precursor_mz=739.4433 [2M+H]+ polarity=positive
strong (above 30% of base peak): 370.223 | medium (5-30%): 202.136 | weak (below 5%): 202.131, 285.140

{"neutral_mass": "369.2165", "formula": "C20H27N5O2", "smiles": "O=C(CNC(=O)N1CCN(c2cccc3[nH]ccc23)CC1)N1CCCCC1", "instrument": "Bruker timsTOF Pro 2", "collision_energy": "20 eV", "ccs": "275.4"}
